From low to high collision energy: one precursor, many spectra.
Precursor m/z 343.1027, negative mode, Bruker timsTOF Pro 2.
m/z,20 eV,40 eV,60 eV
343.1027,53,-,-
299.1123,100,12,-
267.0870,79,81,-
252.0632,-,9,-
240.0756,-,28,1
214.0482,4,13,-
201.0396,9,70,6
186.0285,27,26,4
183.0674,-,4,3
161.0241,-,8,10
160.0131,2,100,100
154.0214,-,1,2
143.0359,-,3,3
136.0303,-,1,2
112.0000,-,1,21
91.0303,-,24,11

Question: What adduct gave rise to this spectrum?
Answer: [M-H]-
Question: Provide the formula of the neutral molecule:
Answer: C14H15F3N4O3
Question: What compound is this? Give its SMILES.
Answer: COCC1(C(=O)O)CCN(c2nccn3nc(C(F)(F)F)cc23)C1
